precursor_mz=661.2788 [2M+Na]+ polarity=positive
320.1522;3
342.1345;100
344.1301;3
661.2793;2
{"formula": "C15H18FN5O2", "instrument": "Bruker timsTOF Pro 2", "collision_energy": "20 eV", "ccs": "251.8"}
